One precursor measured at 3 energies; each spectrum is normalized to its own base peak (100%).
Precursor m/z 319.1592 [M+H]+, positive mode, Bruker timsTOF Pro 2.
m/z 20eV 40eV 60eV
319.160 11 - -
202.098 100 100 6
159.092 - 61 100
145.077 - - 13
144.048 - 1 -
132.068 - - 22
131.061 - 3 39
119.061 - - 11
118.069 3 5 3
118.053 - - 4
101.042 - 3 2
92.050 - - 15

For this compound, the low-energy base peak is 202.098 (C11H12N3O+) and the high-energy base peak is 159.092 (C10H11N2+).
FRAGMENTS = 202.098 C11H12N3O+, 159.092 C10H11N2+, 145.077 C9H9N2+, 132.068 C8H8N2+, 131.061 C8H7N2+, 119.061 C7H7N2+, 92.050 C6H6N+
FORMULA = C16H22N4OS
SMILES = O=C(NCCCc1nc2ccccc2[nH]1)N1CCCSCC1
